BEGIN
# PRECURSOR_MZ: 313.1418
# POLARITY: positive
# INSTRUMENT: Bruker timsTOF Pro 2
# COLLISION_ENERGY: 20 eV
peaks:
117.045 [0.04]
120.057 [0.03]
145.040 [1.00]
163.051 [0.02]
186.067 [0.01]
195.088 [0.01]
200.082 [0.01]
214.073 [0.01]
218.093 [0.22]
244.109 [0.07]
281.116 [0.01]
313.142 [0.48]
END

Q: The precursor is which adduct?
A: [M+H]+
Q: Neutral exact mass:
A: 312.1335
Q: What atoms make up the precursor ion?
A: C15H17N6O2+
Q: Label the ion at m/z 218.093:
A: C11H12N3O2+
Q: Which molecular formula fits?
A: C15H16N6O2
Q: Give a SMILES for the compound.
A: COC1CC(c2ncn[nH]2)N(C(=O)c2cc3cccn3cn2)C1
